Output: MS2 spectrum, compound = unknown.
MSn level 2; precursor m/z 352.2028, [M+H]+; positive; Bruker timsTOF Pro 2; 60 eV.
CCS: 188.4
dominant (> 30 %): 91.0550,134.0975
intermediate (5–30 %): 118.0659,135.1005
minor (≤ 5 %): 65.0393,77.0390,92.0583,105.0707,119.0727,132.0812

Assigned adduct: [M+H]+. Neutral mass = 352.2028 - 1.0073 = 351.1955 Da.
Formula: C21H25N3O2, +2.4 ppm, RDBE 11 (one of 31 candidates at 10 ppm).
Can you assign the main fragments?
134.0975 C9H12N+, loss of C12H14N2O2
118.0659 C8H8N+, loss of C13H18N2O2
91.0550 C7H7+, loss of C14H19N3O2; benzyl/tropylium
Putative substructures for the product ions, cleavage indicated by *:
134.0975 *C(c1ccccc1)N(C)C
91.0550 *Cc1ccccc1
The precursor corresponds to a C21H25N3O2 species with structure CN(C)C(C(=O)NC1CCN(Cc2ccccc2)C1=O)c1ccccc1.
